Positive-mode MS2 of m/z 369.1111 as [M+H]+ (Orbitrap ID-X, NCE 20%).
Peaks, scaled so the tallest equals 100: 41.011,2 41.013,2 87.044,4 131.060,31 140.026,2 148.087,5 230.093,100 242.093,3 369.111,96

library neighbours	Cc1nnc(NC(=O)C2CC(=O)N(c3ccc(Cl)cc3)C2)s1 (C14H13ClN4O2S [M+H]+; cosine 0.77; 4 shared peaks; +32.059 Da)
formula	C19H17ClN4O2
fragments	230.093 C12H12N3O2+; 148.087 C8H10N3+; 131.060 C8H7N2+
smiles	O=C(NCc1nc2ccccc2[nH]1)C1CC(=O)N(c2ccc(Cl)cc2)C1
